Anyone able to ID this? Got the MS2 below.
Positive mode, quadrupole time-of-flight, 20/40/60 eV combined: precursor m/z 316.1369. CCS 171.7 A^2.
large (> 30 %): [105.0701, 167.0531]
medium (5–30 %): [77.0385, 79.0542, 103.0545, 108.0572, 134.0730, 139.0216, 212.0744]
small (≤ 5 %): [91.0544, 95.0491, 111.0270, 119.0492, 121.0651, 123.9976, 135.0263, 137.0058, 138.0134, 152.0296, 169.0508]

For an [M+H]+ ion, the uncharged species has mass 316.1369 - 1.0073 = 315.1296 Da.
We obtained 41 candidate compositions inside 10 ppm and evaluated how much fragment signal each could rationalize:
C18H21NO2S +1.0 ppm, 97%
C15H22FNO3S -2.6 ppm, 97%
C13H22ClN5S +3.7 ppm, 80%
C11H18FN7OS +5.9 ppm, 97%
Coverage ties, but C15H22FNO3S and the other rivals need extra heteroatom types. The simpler C18H21NO2S is right (+1.0 ppm; RDBE 9).
Interpretation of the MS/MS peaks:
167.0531 C9H11OS+, loss of C9H11NO
139.0216 C7H7OS+, loss of C11H15NO
105.0701 C8H9+, loss of C10H13NO2S
79.0542 C6H7+, loss of C12H15NO2S
77.0385 C6H5+, loss of C12H17NO2S; phenyl
Assigned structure COc1ccc(SC(C)C(=O)NC(C)c2ccccc2)cc1; molecular formula C18H21NO2S.
